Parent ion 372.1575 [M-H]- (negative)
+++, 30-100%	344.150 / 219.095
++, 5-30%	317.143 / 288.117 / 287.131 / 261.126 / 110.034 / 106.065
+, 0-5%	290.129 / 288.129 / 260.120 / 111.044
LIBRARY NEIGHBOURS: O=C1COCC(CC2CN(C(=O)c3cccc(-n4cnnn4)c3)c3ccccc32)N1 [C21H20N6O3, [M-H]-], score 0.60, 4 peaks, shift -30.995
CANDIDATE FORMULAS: C12H23N9O3S (+0.9 ppm), C20H19N7O (-0.9 ppm), C22H28ClNS (+4.5 ppm), C15H25FN5O3P (-8.4 ppm); 72 CHNOPSFCl formulas within 10 ppm
FORMULA: C20H19N7O
SMILES: CN(Cc1cn(-c2ccccc2)nc1-c1ccccc1)C(=O)Cn1cnnn1
INSTRUMENT: Bruker timsTOF Pro 2
COLLISION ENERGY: 20 eV
CCS: 197.2
